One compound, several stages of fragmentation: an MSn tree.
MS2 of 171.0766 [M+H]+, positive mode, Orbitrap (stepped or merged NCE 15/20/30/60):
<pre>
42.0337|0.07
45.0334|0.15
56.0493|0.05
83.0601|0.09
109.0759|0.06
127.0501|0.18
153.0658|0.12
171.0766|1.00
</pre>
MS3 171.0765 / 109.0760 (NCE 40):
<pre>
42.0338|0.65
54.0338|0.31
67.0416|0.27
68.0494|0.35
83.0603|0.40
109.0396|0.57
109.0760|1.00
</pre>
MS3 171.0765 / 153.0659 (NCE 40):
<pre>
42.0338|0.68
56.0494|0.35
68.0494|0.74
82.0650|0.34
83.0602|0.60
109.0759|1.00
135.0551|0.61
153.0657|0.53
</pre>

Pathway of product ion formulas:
C7H11N2O3+, minus CH2O3 gives C6H9N2+
C7H11N2O3+, minus H2O gives C7H9N2O2+
Question: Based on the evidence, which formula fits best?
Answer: C7H10N2O3
Question: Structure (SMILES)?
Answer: Cc1nn(CCO)cc1C(=O)O
Question: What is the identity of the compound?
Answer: 1-(2-hydroxyethyl)-3-methyl-1H-pyrazole-4-carboxylic acid
